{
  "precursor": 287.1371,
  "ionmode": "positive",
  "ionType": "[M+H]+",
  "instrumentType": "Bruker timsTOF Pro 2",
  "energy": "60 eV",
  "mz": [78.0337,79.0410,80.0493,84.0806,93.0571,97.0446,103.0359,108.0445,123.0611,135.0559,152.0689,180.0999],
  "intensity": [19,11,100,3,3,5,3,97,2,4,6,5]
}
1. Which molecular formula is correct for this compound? C14H17F3N2O
2. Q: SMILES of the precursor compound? CC1(C)CN(C(=O)c2cccnc2)CCC1C(F)(F)F
